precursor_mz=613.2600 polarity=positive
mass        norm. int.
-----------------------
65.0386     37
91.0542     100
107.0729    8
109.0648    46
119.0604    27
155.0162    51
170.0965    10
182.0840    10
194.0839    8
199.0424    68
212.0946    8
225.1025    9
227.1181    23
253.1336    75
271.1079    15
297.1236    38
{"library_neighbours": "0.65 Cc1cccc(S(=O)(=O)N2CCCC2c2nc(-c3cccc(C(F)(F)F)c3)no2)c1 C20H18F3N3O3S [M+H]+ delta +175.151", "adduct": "[M+H]+", "neutral_mass": "612.2505", "candidate_formulas": "C21H37F5N6O9 (-2.4 ppm), C32H46ClFO4S2 (+2.8 ppm), C32H40N2O8S (+3.6 ppm), C33H45Cl2F2O2P (+4.1 ppm); 339 CHNOPSFCl formulas within 5 ppm", "formula": "C32H40N2O8S", "fragments": "297.1236 C17H17N2O3+, 253.1336 C16H17N2O+, 199.0424 C9H11O3S+, 155.0162 C7H7O2S+, 91.0542 C7H7+", "groups": "carbamate; benzene ring; pyridine", "smiles": "Cc1ccc(S(=O)(=O)OCCOCCOCCOc2ccc(C=Cc3ccc(N(C)C(=O)OC(C)(C)C)cc3)cn2)cc1", "instrument": "Orbitrap ID-X, MSn scans merged into one pseudo-MS2", "collision_energy": "stepped or merged NCE 20/30/40/60"}
